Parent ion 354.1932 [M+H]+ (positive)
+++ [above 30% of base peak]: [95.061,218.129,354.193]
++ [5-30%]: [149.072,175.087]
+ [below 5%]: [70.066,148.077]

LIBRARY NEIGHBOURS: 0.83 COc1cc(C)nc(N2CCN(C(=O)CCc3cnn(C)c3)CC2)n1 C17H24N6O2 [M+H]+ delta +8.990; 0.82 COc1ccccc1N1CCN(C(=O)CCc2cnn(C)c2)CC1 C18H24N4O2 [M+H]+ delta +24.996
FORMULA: C19H23N5O2
SMILES: o1c(N2CCN(C(=O)CCc3cnn(C)c3)CC2)nc2cc(C)ccc12
INSTRUMENT: Bruker timsTOF Pro 2
COLLISION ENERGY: stepped 20/40/60 eV
CCS: 180.3
